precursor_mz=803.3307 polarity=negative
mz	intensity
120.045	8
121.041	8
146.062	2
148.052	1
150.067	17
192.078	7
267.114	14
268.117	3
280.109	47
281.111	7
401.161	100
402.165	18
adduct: [2M-H]-
formula: C23H22N4O3
smiles: c12c(nc[nH]c1=O)CCN(C(=O)CC(NC(=O)c1ccccc1)c1ccccc1)C2
instrument: Bruker timsTOF Pro 2
collision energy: 60 eV
ccs: 275.2
